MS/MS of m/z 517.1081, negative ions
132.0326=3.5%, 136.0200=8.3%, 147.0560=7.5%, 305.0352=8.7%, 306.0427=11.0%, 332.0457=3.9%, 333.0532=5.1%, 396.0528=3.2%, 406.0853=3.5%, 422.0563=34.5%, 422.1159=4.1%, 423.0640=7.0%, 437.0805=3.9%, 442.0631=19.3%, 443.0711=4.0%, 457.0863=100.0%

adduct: [M-H]-
formula: C27H20ClFN4O4
class: Organoheterocyclic compounds > Benzazepines
smiles: COc1cc(Nc2ncc3c(n2)-c2ccc(Cl)cc2C(c2c(F)cccc2OC)=NC3)ccc1C(=O)O
name: Alisertib
instrument: Orbitrap ID-X
collision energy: NCE 60%
